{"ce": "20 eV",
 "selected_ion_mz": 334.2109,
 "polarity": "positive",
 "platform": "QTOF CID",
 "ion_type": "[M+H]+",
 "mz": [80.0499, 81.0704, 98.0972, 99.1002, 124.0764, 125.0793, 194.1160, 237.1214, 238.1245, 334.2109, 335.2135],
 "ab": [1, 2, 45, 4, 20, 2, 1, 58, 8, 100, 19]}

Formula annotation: C16H26F3N3O
Which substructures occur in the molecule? tertiary amine, urea, piperidine, pyrrolidine, trifluoromethyl
Give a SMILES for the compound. C12CCC(C1)CN2C(=O)NCCC1CCN(CC(F)(F)F)CC1
